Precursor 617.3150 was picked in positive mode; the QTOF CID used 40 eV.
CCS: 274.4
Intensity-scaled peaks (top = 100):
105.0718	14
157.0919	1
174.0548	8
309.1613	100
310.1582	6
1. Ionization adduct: [2M+H]+
2. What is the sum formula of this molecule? C19H20N2O2
3. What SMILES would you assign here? Cc1ccc(CN(C)C(=O)c2ccc3c(c2)CCC(=O)N3)cc1
